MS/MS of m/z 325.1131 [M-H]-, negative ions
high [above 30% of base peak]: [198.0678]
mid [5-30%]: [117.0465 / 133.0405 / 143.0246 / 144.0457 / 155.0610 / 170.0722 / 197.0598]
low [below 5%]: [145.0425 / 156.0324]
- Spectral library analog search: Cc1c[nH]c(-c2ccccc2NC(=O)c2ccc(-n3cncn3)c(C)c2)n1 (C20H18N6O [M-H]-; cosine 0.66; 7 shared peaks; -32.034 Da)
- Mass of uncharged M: 326.1201
- Formula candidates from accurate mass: C18H24Cl2O (-0.1 ppm), C17H18N4OS (+0.7 ppm), C9H14F4N8O (-7.0 ppm); 53 CHNOPSFCl formulas within 10 ppm
- Deduce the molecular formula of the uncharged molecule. C17H18N4OS
- Compound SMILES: CCCc1ncc(C(=O)Nc2ccccc2-c2nc(C)c[nH]2)s1
- Which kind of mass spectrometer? Bruker timsTOF Pro 2
- Collision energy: 60 eV
- Collision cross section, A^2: 181.3
